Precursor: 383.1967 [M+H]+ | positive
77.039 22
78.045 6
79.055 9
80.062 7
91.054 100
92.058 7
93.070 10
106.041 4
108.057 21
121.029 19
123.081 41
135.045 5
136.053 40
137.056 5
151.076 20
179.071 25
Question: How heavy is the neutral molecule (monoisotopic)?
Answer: 382.1893
Question: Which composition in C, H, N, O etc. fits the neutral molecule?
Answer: C22H26N2O4
Question: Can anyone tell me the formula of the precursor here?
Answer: C22H27N2O4+
Question: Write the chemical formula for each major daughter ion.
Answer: 179.071 C10H11O3+; 136.053 C8H8O2+; 123.081 C8H11O+; 91.054 C7H7+; 77.039 C6H5+
Question: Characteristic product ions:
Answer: 135.045 = methylenedioxybenzyl or methoxybenzoyl, 77.039 = phenyl
Question: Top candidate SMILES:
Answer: N1(C(=O)c2cc(OC)c(C)c(OC)c2)CCC(C(=O)Nc2ccccc2)CC1
Question: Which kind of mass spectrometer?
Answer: Bruker timsTOF Pro 2
Question: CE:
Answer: 60 eV
Question: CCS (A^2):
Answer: 199.2
